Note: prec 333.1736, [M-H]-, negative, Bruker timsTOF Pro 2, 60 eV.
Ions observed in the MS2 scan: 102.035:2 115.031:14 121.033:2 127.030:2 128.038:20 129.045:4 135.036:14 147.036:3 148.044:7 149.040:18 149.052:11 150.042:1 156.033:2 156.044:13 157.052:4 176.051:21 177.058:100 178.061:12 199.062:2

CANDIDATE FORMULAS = C19H27ClN2O (-0.9 ppm), C17H23FN4O2 (+1.1 ppm), C11H25F3N4O4 (-5.7 ppm); 31 CHNOPSFCl formulas within 10 ppm
FORMULA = C17H23FN4O2
FRAGMENTS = 177.058 C8H6FN4-; 157.052 C8H5N4-; 147.036 C8H4FN2-; 128.038 C8H4N2-
SMILES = CCCC(O)(CCC)CC(=O)Nc1ccc(-c2nc[nH]n2)cc1F
